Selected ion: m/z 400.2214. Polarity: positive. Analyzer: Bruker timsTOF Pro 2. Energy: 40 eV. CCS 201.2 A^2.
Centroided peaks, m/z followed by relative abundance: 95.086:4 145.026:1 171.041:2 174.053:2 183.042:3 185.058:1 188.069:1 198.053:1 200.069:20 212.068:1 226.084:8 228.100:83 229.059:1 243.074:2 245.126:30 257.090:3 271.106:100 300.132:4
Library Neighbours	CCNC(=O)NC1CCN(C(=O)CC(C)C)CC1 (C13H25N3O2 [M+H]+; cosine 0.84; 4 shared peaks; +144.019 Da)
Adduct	[M+H]+
Formula	C20H28F3N3O2
Fragments	271.106 C13H14F3N2O+; 245.126 C12H16F3N2+; 228.100 C12H13F3N+; 226.084 C12H11F3N+; 200.069 C10H9F3N+
Groups	tertiary amine, urea, benzene ring, pyrrolidine, aryl fluoride
Name	1-[(2,2-dimethyloxolan-3-yl)methyl]-3-[1-ethyl-2-(3,4,5-trifluorophenyl)pyrrolidin-3-yl]urea
Smiles	CCN1CCC(NC(=O)NCC2CCOC2(C)C)C1c1cc(F)c(F)c(F)c1
